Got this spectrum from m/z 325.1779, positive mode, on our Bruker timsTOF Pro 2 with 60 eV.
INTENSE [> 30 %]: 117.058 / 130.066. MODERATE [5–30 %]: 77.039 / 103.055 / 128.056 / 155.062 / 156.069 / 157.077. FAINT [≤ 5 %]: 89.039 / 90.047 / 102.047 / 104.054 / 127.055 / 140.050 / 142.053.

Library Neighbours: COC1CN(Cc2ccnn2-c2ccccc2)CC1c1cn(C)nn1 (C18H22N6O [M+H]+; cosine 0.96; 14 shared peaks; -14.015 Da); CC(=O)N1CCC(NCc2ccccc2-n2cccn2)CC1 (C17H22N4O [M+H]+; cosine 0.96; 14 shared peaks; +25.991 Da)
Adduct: [M+H]+
Formula: C17H20N6O
Fragments: 157.077 C10H9N2+; 156.069 C10H8N2+; 155.062 C10H7N2+; 140.050 C10H6N+; 77.039 C6H5+
Smiles: n1ccc(CN2CC(OC)C(c3c[nH]nn3)C2)n1-c1ccccc1
Name: 4-[(3S,4S)-4-methoxy-1-[(1-phenyl-1H-pyrazol-5-yl)methyl]pyrrolidin-3-yl]-1H-1,2,3-triazole
